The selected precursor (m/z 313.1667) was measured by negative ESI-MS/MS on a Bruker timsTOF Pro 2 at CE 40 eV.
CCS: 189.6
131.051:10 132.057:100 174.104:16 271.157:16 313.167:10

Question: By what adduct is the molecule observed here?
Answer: [M-H]-
Question: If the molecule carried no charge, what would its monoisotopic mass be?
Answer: 314.1743
Question: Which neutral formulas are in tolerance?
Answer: C17H22N4O2 (-1.0 ppm), C9H26N6O4S (+1.1 ppm), C16H26O6 (+3.3 ppm), C11H27ClN4O4 (+6.0 ppm), C15H27N2O3P (-6.2 ppm); 28 CHNOPSFCl formulas within 10 ppm
Question: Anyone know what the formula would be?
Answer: C17H22N4O2
Question: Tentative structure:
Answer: CCCn1c(NC(=O)C2CCN(C(C)=O)C2)nc2ccccc21
